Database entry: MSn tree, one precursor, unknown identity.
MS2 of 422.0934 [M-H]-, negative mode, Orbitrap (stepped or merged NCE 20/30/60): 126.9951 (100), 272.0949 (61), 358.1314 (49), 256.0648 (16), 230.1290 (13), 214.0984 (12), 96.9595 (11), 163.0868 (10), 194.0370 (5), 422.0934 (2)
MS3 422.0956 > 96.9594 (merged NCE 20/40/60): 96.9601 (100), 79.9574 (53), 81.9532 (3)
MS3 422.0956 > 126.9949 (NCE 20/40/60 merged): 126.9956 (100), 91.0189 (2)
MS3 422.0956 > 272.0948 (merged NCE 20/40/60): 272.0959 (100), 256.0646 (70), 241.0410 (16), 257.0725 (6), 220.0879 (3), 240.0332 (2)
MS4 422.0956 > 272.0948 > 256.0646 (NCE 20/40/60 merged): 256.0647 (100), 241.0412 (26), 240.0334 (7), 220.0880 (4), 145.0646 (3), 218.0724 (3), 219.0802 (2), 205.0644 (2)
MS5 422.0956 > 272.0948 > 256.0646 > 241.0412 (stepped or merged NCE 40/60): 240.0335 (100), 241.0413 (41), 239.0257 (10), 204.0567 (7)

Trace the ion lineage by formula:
C19H21ClN3O4S- -(C13H17N3O3S)-> C6H4ClO-
1. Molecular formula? C19H22ClN3O4S
2. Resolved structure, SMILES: Cc1cc2c(cc1NC(=O)C(C)(C)Oc1ccc(Cl)cc1)N(C)S(=O)(=O)N2C
